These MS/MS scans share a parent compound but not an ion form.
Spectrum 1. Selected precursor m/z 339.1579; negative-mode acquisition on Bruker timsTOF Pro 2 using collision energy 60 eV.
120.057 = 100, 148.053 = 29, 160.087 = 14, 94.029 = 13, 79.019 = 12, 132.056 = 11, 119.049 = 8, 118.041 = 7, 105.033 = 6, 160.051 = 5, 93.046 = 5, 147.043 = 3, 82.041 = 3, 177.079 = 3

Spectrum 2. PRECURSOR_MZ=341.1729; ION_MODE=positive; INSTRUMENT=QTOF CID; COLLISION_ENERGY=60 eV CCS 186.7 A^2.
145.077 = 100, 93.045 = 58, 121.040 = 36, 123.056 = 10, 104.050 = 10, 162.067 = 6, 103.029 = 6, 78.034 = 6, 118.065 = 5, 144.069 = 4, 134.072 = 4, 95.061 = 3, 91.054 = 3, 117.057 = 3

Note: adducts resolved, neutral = 340.1652 from 339.1579 as [M-H]-, 340.1656 from 341.1729 as [M+H]+.
Q: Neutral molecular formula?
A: C17H20N6O2
Q: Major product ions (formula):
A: from the [M-H]- precursor, 160.087 C9H10N3-; 148.053 C7H6N3O-; 132.056 C7H6N3-; 120.057 C6H6N3-; 118.041 C6H4N3-
Q: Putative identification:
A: N-{2-[5-(furan-2-yl)-4H-1,2,4-triazol-3-yl]ethyl}-2-[(propan-2-yl)amino]pyridine-3-carboxamide
Q: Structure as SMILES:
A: CC(C)Nc1ncccc1C(=O)NCCc1nnc(-c2ccco2)[nH]1
